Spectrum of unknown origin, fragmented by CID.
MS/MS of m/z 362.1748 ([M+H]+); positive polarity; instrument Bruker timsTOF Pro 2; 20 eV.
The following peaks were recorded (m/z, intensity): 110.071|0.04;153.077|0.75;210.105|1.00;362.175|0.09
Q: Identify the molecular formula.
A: C18H24ClN5O
Q: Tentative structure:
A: CCn1ncnc1CNC(=O)N1CCC(C)(c2cccc(Cl)c2)CC1
